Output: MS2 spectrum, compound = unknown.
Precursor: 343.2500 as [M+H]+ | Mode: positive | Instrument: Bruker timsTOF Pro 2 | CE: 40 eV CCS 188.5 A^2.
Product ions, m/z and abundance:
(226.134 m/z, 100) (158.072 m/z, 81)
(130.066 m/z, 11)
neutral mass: 342.2420
precursor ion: C20H31N4O+
fragments: 226.134 C14H16N3+, 158.072 C9H8N3+, 130.066 C9H8N+
formula: C20H30N4O
rdbe: 8
groups: alcohol, secondary amine, pyridine, pyrazole
smiles: CCCC(C)(O)CNCc1cn(C2CCCC2)nc1-c1ccccn1
